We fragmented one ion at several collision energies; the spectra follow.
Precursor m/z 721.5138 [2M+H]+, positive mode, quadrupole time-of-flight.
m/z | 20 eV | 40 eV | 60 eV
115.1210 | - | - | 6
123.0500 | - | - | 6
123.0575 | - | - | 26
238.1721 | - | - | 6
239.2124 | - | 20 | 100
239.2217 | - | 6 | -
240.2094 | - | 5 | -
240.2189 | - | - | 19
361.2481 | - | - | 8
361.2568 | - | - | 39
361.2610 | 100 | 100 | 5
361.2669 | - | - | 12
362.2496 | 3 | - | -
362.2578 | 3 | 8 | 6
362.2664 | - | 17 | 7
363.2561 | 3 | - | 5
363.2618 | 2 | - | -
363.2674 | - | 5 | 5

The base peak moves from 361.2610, C20H33N4O2+, at the lowest energy to 239.2124, C14H27N2O+, at the highest.
1. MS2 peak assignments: 361.2610 C20H33N4O2+; 239.2124 C14H27N2O+
2. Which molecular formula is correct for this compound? C20H32N4O2
3. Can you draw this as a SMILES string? CC1CN(C(=O)CCc2c[nH]cn2)CC1CNC(=O)CC1CCCCC1
